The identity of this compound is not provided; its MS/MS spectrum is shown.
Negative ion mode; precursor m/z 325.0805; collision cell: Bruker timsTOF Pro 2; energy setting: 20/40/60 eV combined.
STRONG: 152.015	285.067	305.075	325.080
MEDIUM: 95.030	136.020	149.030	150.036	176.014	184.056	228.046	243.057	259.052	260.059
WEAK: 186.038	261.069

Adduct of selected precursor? [M-H]-. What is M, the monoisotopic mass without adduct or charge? 326.0878. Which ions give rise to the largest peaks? 305.075 C15H11F2N2O3-; 285.067 C15H10FN2O3-; 152.015 C7H3FNO2-. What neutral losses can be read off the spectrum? FH (hydrogen fluoride) to 305.075. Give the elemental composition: C15H13F3N2O3. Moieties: amide; benzene ring; pyridine; aryl fluoride. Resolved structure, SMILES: Cn1cc(C(=O)Nc2ccc(F)cc2OCC(F)F)ccc1=O. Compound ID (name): N-[2-(2,2-difluoroethoxy)-4-fluorophenyl]-1-methyl-6-oxo-1,6-dihydropyridine-3-carboxamide.
